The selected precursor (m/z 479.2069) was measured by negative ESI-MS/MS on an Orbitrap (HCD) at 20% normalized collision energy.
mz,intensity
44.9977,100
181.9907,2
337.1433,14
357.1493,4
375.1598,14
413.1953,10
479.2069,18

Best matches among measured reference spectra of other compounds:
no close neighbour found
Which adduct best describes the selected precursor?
[M+HCOO]-
Formula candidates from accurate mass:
C20H33ClF2N4S (+1.0 ppm), C16H32ClN8O2P (+2.9 ppm), C16H31F4N4O3P (+3.9 ppm), C24H31FO6 (-4.1 ppm); 75 CHNOPSFCl formulas within 5 ppm
Best-fit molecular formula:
C24H31FO6
How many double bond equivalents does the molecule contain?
9
Class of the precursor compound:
Hydroxysteroids
Identity:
Triamcinolone acetonide
Top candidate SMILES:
CC1(C)OC2CC3C4CCC5=CC(=O)C=CC5(C)C4(F)C(O)CC3(C)C2(C(=O)CO)O1
